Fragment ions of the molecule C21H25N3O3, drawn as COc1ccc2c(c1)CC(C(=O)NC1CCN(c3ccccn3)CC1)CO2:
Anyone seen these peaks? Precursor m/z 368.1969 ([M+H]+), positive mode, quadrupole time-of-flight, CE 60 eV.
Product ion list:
m/z;RA;annotation
77.040;0.04;C6H5+
78.035;0.22;C5H4N+
79.056;0.05;C6H7+
91.055;0.03;C7H7+
103.055;0.10;C8H7+
105.071;0.13;C8H9+
107.061;1.00;C6H7N2+
116.050;0.02;C8H6N+
119.061;0.03;C7H7N2+
120.058;0.05;
132.069;0.02;C8H8N2+
133.077;0.30;C8H9N2+
135.081;0.16;C9H11O+
145.076;0.02;C9H9N2+
146.084;0.03;C9H10N2+
148.053;0.02;
159.092;0.03;C10H11N2+
161.108;0.11;C10H13N2+
163.076;0.07;C10H11O2+
Collision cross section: 179.1
